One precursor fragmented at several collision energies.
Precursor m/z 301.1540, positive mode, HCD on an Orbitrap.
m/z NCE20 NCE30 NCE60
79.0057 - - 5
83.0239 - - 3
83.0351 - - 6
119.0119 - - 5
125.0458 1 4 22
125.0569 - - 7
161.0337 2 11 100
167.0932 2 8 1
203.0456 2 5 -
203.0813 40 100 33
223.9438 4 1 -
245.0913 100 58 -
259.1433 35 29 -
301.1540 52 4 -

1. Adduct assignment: [M+H]+
2. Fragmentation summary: 259.1433 C10H20ClN6+, 245.0913 C8H14ClN6O+, 203.0813 C6H12ClN6+
3. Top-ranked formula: C12H21ClN6O
4. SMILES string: CCCCN(NC(C)=O)c1nc(Cl)nc(NC(C)C)n1
